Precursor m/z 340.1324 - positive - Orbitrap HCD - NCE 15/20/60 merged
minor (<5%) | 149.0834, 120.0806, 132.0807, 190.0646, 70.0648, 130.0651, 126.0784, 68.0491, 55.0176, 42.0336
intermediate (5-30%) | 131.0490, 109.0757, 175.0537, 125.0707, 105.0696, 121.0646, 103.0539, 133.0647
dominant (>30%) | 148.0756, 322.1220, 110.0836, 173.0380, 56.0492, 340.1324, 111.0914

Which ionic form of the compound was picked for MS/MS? [M+H]+. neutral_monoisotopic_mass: 339.1253. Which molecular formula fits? C15H21N3O4S. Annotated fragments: 322.1220 C15H20N3O3S+; 173.0380 C6H9N2O2S+; 148.0756 C9H10NO+; 131.0490 C9H7O+; 111.0914 C6H11N2+; 110.0836 C6H10N2+; 109.0757 C6H9N2+; 56.0492 C3H6N+. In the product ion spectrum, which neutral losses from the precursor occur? H2O (water) to 322.1220. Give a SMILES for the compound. Cc1nn(C)c(C)c1S(=O)(=O)NCC1(O)CCCc2occc21.
